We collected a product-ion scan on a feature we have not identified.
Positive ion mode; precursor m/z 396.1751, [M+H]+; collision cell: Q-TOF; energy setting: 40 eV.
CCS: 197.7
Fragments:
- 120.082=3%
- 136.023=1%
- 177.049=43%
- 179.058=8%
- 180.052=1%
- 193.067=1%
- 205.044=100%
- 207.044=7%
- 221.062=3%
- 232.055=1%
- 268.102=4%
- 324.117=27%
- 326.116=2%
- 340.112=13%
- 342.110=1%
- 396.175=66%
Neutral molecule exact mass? 395.1667. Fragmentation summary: 340.112 C18H18N3O2S+; 324.117 C18H18N3OS+; 205.044 C10H9N2OS+; 177.049 C9H9N2S+. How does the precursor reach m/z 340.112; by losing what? C4H8. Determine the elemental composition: C22H25N3O2S. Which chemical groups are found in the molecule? amide, benzene ring, morpholine, thiophene, pyrimidine. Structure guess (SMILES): Cc1nc(C)c2c(C)c(C(=O)N3CC(c4ccccc4)OCC3(C)C)sc2n1.
